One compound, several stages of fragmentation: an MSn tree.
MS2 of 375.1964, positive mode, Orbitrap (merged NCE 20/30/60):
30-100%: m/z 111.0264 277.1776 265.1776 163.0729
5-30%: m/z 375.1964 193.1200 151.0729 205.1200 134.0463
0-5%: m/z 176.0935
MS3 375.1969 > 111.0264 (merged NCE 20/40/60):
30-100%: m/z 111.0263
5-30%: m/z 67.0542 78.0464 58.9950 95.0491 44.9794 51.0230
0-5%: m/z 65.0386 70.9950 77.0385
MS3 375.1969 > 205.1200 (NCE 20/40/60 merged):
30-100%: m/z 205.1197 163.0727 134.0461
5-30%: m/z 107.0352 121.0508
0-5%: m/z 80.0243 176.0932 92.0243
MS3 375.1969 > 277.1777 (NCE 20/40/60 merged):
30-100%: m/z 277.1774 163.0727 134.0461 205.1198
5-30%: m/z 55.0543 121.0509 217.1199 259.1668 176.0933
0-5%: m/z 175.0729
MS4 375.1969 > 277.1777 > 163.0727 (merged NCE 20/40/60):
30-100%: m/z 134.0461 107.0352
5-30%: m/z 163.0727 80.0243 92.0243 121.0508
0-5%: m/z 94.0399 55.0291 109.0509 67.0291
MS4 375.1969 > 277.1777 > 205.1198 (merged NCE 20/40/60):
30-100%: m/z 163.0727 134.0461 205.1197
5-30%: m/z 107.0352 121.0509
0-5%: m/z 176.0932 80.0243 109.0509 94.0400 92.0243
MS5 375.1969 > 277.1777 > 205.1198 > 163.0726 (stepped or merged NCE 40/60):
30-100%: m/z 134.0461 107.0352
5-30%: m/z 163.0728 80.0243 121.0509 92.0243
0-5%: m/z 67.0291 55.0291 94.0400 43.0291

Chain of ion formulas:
C18H27N6OS+ -(C12H20N6O)-> C6H7S+
C18H27N6OS+ -(C9H14OS)-> C9H13N6+
C18H27N6OS+ -(C5H6S)-> C13H21N6O+ -(C4H8O)-> C9H13N6+ -(C3H6)-> C6H7N6+
Question: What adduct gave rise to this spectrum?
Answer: [M+H]+
Question: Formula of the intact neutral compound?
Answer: C18H26N6OS
Question: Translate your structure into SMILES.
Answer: CCCn1cnc2c(NCc3ccc(C)s3)nc(NC(CC)CO)nc21
Question: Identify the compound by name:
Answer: GV-58
